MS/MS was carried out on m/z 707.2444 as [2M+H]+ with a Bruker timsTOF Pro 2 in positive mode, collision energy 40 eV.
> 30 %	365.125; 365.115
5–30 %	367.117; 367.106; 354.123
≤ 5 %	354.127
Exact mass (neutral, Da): 353.1176. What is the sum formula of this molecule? C19H16FN3O3. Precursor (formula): C38H33F2N6O6+.
